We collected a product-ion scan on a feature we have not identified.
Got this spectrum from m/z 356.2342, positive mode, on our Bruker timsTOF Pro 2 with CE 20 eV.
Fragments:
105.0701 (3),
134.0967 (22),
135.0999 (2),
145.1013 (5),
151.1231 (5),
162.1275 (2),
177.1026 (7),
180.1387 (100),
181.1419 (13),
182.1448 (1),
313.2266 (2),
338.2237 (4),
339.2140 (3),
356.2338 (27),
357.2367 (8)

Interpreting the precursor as [M+H]+ gives M = 356.2342 - 1.0073, i.e. 355.2269 Da.
Considering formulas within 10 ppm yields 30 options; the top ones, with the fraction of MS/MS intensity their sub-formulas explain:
C18H30FN3O3 -0.6 ppm, 82%
C21H29N3O2 +2.7 ppm, 82%
C18H33N3O2S -6.8 ppm, 80%
C14H26FN9O +7.0 ppm, 82%
Parsimony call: C21H29N3O2 (+2.7 ppm, RDBE 9) beats C18H30FN3O3, which covers the fragments equally but needs more heteroatom kinds.
Formulas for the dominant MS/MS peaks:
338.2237 C21H28N3O+, loss of water (H2O)
180.1387 C11H18NO+, loss of C10H12N2O
177.1026 C10H13N2O+, loss of C11H17NO
151.1231 C9H15N2+, loss of C12H15NO2
145.1013 C11H13+, loss of C10H17N3O2
134.0967 C9H12N+, loss of C12H18N2O2
105.0701 C8H9+, loss of C13H21N3O2
Proposed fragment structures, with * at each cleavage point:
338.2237 *CC(CNC(=O)NCc1cccc(N(C)C)c1)Cc1ccc(C)cc1
180.1387 *NCC(CO)Cc1ccc(C)cc1
177.1026 *C(=O)NCc1cccc(N(C)C)c1
151.1231 *NCc1cccc(N(C)C)c1
All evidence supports C21H29N3O2 with the connectivity Cc1ccc(CC(CO)CNC(=O)NCc2cccc(N(C)C)c2)cc1.
